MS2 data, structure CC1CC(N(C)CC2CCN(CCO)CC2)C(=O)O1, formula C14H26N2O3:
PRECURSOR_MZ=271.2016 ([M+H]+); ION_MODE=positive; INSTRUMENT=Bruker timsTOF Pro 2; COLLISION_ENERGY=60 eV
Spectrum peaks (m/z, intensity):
{69.071 [0.04] / 70.066 [0.02] / 79.056 [0.03] / 82.066 [0.24] / 88.076 [0.14] / 94.066 [0.03] / 96.082 [0.02] / 98.097 [0.53] / 100.075 [0.05] / 124.114 [0.04] / 142.123 [1.00]}
